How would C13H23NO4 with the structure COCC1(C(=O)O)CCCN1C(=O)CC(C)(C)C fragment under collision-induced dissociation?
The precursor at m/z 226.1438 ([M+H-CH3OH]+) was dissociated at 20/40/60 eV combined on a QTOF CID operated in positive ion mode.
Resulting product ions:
m/z 82.0655 | abundance 4 / m/z 100.0761 | abundance 18 / m/z 110.0612 | abundance 5 / m/z 128.0720 | abundance 4 / m/z 170.0826 | abundance 52 / m/z 226.1442 | abundance 100
Collision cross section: 148.7
